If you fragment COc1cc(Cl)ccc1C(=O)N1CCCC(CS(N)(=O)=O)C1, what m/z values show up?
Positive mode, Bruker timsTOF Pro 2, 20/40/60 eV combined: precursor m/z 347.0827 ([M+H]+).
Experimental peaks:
77.0387 (4), 111.0001 (11), 125.9872 (13), 169.0057 (100), 347.0829 (12)
CCS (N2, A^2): 173.4
